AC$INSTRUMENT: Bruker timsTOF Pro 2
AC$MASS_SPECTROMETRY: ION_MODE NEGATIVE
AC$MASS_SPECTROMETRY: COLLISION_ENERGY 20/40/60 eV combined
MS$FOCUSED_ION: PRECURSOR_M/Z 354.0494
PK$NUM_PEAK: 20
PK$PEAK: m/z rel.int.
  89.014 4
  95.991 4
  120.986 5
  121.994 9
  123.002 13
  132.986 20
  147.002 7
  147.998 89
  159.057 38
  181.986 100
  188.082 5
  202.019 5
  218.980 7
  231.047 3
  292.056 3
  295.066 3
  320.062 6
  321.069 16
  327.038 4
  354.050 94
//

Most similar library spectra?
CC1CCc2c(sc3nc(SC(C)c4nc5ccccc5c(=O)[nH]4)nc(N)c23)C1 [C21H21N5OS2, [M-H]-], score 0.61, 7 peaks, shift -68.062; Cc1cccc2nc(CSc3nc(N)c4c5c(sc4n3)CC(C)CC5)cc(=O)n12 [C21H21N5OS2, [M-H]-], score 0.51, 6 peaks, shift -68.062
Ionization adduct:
[M-H]-
What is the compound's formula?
C16H13N5OS2
For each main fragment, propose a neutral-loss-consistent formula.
181.986 C6H4N3S2-, 159.057 C9H7N2O-, 147.998 C6H2N3S-
Output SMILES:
c1cc2c(N)nc(SCc3noc(-c4cccc(C)c4)n3)nc2s1
Which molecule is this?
2-({[5-(3-methylphenyl)-1,2,4-oxadiazol-3-yl]methyl}sulfanyl)thieno[2,3-d]pyrimidin-4-amine
